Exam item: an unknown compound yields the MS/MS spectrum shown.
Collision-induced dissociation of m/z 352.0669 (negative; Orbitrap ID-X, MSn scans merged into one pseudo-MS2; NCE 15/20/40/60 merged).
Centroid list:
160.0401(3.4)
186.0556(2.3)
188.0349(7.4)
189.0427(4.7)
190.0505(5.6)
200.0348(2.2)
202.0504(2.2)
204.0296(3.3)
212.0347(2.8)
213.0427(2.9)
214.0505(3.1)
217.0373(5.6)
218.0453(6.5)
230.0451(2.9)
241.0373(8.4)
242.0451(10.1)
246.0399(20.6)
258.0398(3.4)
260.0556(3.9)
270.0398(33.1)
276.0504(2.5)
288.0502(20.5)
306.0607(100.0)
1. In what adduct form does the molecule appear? [M+HCOO]-
2. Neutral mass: 307.0692
3. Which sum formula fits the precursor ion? C15H14NO9-
4. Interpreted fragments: 306.0607 C14H12NO7-, 288.0502 C14H10NO6-, 270.0398 C14H8NO5-, 246.0399 C12H8NO5-, 242.0451 C13H8NO4-, 218.0453 C11H8NO4-, 190.0505 C10H8NO3-, 188.0349 C10H6NO3-
5. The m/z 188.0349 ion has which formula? C10H6NO3-
6. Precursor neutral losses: CH2O2 (formic acid from the adduct) to 306.0607
7. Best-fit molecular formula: C14H13NO7
8. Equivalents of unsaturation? 9
9. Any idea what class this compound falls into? Benzoquinolines
10. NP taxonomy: Alkaloids; Tyrosine alkaloids; Amarylidaceae alkaloids
11. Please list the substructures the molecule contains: lactam, phenol, alcohol, benzene ring
12. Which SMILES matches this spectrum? OC1C=C2c3cc4c(c(O)c3C(=O)NC2C(O)C1O)OCO4
13. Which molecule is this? Narciclasine
